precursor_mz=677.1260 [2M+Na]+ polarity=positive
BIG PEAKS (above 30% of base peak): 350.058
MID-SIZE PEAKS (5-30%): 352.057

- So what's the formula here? C16H13N3O3S
- Instrument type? Bruker timsTOF Pro 2
- CE: 40 eV
- CCS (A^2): 256.8
